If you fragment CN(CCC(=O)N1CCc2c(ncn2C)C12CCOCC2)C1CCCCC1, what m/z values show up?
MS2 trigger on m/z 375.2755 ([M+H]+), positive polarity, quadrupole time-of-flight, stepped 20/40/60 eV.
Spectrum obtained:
86.0599   10, 114.1280   10, 115.0870   17, 149.1077   34, 161.1076   12, 168.1387   20, 179.1185   49, 197.1654   67, 375.2764   100
